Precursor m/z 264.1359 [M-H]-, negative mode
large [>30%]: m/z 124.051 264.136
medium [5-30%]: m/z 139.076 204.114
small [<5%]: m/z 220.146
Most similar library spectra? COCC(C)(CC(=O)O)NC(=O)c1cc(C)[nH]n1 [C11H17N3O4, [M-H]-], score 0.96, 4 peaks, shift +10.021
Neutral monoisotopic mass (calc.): 265.1426
Possible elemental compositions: C13H19N3O3 (+2.0 ppm), C10H20FN3O4 (-2.3 ppm), C11H21F2N3S (+2.8 ppm), C12H24ClNO3 (-4.9 ppm), C7H20N7O2P (+5.9 ppm); 10 CHNOPSFCl formulas within 10 ppm
Give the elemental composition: C13H19N3O3
Q: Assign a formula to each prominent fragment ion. 220.146 C12H18N3O-, 204.114 C11H14N3O-, 139.076 C8H11O2-, 124.051 C5H6N3O-
Proposed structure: Cc1cc(C(=O)NC2(CC(=O)O)CCCCC2)n[nH]1
Instrument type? Bruker timsTOF Pro 2
Energy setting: 20 eV
Collision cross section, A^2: 164.4
